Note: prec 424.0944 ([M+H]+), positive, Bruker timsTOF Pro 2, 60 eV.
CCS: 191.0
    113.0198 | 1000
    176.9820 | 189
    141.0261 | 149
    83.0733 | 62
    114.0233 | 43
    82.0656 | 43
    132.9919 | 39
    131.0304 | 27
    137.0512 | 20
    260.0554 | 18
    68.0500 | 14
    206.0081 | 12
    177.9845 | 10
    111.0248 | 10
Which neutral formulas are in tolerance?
C19H16F3N3O3S (+1.6 ppm), C18H18ClF4NO4 (+2.5 ppm), C21H17N3O5S (-4.2 ppm), C15H22ClF4NO4S (-5.4 ppm), C13H16ClF6N5O2 (-6.0 ppm); 232 CHNOPSFCl formulas within 10 ppm
Empirical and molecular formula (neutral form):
C19H16F3N3O3S
Formula, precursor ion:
C19H17F3N3O3S+
Q: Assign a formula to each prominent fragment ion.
176.9820 C6H3F2O2S+, 113.0198 C6H3F2+, 83.0733 C5H9N+
Degrees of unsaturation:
12
Canonical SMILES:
O=S(=O)(c1cc(F)cc(F)c1)N1CCCC(c2nc(-c3ccc(F)cc3)no2)C1
